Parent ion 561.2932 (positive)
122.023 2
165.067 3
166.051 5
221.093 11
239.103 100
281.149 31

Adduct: [2M+H]+
Formula: C14H20N2O4
Fragments: 281.149 C14H21N2O4+, 239.103 C11H15N2O4+, 221.093 C11H13N2O3+, 166.051 C8H8NO3+, 165.067 C8H9N2O2+
Smiles: CC(C)OCC1CN(C(=O)c2cc[nH]c(=O)c2)CCO1
Name: 4-{2-[(propan-2-yloxy)methyl]morpholine-4-carbonyl}-1,2-dihydropyridin-2-one
Instrument: Bruker timsTOF Pro 2
Collision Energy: 40 eV
Ccs: 235.4
